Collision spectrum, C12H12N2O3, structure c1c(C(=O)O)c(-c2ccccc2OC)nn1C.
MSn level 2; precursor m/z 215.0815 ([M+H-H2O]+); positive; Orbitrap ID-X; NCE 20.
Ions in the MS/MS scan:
large [30-100%]: 215.0815 [C12H11N2O2+] | medium [5-30%]: 187.0865 [C11H11N2O+], 200.0579 [C11H8N2O2+] | small [0-5%]: 146.0600, 159.0916 [C10H11N2+], 160.0757
